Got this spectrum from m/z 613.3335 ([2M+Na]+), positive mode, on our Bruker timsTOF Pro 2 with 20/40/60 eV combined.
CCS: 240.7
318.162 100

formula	C15H25N3OS
rdbe	5
